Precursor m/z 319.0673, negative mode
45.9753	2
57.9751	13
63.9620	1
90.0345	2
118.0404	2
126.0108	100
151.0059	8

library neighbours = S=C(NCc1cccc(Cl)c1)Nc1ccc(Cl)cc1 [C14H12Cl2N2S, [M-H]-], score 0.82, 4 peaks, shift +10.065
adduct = [M-H]-
neutral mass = 320.0750
formula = C16H17ClN2OS
fragments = 57.9751 CNS-
smiles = O(C)c1ccc(CCNC(=S)Nc2cccc(Cl)c2)cc1
instrument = Orbitrap ID-X
collision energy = NCE 60%
